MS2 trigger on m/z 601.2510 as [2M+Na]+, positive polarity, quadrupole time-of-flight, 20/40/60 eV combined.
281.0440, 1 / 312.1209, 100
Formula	C16H19NO4
